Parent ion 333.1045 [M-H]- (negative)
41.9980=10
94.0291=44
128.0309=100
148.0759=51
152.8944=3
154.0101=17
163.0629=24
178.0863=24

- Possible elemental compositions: C14H23ClN2O3S (0.0 ppm), C9H24Cl2N6OS (+2.5 ppm), C17H16F2N2O3 (-3.4 ppm), C18H20FO3P (-4.9 ppm); 39 CHNOPSFCl formulas within 5 ppm
- What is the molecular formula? C17H16F2N2O3
- Fragment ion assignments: 178.0863 C10H12NO2-; 163.0629 C9H9NO2-; 148.0759 C9H10NO-; 128.0309 C6H4F2N-; 94.0291 C5H4NO-
- Contained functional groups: amide, methoxy, benzene ring, pyridine, aryl fluoride
- Canonical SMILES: COc1cc(=O)n2c(c1C(=O)Nc1cc(F)cc(F)c1)CCCC2
- MS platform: Orbitrap ID-X
- CE: NCE 45
